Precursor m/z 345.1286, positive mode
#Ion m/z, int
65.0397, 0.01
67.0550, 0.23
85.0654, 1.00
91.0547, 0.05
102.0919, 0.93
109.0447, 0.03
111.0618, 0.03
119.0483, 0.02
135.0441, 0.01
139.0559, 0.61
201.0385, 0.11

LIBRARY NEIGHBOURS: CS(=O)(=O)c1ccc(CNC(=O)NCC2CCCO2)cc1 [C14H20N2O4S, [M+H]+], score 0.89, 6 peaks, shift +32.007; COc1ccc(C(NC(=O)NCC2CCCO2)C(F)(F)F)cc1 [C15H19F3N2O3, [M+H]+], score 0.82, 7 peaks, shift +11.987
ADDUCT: [M+H]+
NEUTRAL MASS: 344.1206
CANDIDATE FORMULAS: C15H21FN2O4S (+2.1 ppm), C18H20F4S (-2.5 ppm), C11H20N8OS2 (+3.4 ppm), C16H22FO5P (+7.1 ppm); 83 CHNOPSFCl formulas within 10 ppm
FORMULA: C15H21FN2O4S
SMILES: CC(NC(=O)NC1CCOCC1)c1ccc(S(C)(=O)=O)c(F)c1
INSTRUMENT: Bruker timsTOF Pro 2
COLLISION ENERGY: 40 eV
CCS: 178.7
